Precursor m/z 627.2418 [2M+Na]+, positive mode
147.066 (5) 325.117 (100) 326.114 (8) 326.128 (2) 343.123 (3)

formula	C16H18N2O4
smiles	COC1CCCC1OC(=O)c1cccc(-c2nnc(C)o2)c1
instrument	Bruker timsTOF Pro 2
collision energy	40 eV
ccs	235.8
